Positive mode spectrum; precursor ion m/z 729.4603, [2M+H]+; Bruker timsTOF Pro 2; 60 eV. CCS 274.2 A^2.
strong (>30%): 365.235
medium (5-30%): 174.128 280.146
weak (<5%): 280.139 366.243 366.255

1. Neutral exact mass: 364.2263
2. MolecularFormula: C22H28N4O
3. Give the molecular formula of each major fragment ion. 365.235 C22H29N4O+; 280.146 C17H18N3O+; 174.128 C12H16N+
4. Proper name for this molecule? N-{[4-(piperidine-1-carbonyl)phenyl]methyl}-5H,6H,7H,8H,9H-cyclohepta[d]pyrimidin-4-amine
5. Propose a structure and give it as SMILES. O=C(c1ccc(CNc2ncnc3c2CCCCC3)cc1)N1CCCCC1
